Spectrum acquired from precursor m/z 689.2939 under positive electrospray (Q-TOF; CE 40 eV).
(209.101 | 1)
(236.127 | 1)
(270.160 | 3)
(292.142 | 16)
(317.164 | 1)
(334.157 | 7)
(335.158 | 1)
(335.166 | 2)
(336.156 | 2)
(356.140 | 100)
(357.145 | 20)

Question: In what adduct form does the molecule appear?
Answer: [2M+Na]+
Question: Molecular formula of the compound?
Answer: C17H23N3O2S
Question: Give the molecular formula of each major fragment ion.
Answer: 356.140 C17H23N3NaO2S+, 292.142 C16H19N3NaO+, 270.160 C16H20N3O+
Question: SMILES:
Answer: CC(CS(C)=O)N(C)C(=O)c1cc(N(C)C)c2ccccc2n1
